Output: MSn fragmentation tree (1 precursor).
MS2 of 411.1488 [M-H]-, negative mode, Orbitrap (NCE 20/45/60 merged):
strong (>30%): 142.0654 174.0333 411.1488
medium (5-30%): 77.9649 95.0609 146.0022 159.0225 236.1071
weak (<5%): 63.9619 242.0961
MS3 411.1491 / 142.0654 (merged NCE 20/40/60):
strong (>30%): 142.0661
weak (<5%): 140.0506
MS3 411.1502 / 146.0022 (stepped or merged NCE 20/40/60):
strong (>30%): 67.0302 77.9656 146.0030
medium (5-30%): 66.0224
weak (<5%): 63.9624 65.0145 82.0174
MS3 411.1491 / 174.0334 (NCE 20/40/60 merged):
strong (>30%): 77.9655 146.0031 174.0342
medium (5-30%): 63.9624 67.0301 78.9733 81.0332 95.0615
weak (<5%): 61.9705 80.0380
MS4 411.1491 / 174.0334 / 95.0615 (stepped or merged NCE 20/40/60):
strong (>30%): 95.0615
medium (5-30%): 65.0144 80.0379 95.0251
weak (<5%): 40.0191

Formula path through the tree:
C21H23N4O3S-, minus C18H19NO gives C3H4N3O2S-
C21H23N4O3S-, minus C16H15NO gives C5H8N3O2S-, minus HNO2S gives C5H7N2-
- Elemental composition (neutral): C21H24N4O3S
- Canonical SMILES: CCn1cnc(S(=O)(=O)N2CCC(C(=O)Nc3cccc4ccccc34)CC2)c1
- Identity: 1-[(1-ETHYL-1H-IMIDAZOL-4-YL)SULFONYL]-N-(NAPHTHALEN-1-YL)PIPERIDINE-4-CARBOXAMIDE
